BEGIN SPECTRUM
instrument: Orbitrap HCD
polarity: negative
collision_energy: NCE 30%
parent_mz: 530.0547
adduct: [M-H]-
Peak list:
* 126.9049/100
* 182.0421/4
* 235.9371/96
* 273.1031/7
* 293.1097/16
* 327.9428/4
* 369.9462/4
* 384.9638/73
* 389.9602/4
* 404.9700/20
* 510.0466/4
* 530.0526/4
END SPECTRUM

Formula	C21H21F3IN3O2
Precursor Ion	C21H20F3IN3O2-
Fragments	510.0466 C21H19F2IN3O2-; 235.9371 C6H4FIN-; 126.9049 I-
Name	Cobimetinib
Smiles	O=C(c1ccc(F)c(F)c1Nc1ccc(I)cc1F)N1CC(O)(C2CCCCN2)C1
